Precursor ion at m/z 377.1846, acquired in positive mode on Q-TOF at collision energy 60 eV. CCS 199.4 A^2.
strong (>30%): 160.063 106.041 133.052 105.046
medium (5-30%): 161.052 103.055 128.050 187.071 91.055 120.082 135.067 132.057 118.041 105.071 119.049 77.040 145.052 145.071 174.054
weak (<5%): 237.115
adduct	[M+H]+
neutral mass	376.1760
precursor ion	C19H21N8O+
fragments	133.052 C6H5N4+, 128.050 C9H6N+, 103.055 C8H7+
diagnostic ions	91.055 = benzyl/tropylium; 77.040 = phenyl
formula	C19H20N8O
rdbe	14
groups	amide; benzene ring; pyridine; pyrazole
smiles	CC(C)n1ncc2cc(NC(=O)C(Cc3ccccc3)n3cnnn3)cnc21
name	3-phenyl-N-[1-(propan-2-yl)-1H-pyrazolo[3,4-b]pyridin-5-yl]-2-(1H-1,2,3,4-tetrazol-1-yl)propanamide
